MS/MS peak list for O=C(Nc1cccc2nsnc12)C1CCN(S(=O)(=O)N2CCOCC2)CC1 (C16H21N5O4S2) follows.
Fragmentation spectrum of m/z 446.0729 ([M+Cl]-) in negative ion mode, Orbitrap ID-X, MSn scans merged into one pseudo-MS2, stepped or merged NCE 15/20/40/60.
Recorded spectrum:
**strong (over 30%)** 410.0961 [C16H20N5O4S2-]	150.0122
**medium (5 to 30%)** 243.0698	165.0329	110.0605 [C6H8NO-]	323.0276 [C12H11N4O3S2-]	149.0044	150.0232 [C4H8NO3S-]
